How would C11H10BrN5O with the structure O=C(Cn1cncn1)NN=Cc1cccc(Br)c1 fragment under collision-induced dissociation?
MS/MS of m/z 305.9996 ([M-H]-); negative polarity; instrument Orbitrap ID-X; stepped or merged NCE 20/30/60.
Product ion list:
mz=305.9989 int=100 / mz=277.9931 int=5 / mz=196.9717 int=8 / mz=168.9653 int=5 / mz=125.0464 int=10 / mz=117.0453 int=5 / mz=108.0199 int=30 / mz=107.0359 int=3 / mz=78.9183 int=44 / mz=68.0249 int=60 / mz=41.9981 int=20
